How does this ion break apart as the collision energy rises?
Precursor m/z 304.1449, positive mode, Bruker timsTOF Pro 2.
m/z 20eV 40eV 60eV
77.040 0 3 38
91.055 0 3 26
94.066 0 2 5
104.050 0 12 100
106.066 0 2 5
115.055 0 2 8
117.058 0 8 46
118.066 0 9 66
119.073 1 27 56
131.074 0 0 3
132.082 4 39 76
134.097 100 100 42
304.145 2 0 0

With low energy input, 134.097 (C9H12N+) is the prominent product ion; with high energy input, 104.050 (C7H6N+) is.
What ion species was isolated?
[M+H]+
Formula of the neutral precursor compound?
C19H17N3O
Deduced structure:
CN(CCn1cc(C#N)c(=O)c2ccccc21)c1ccccc1
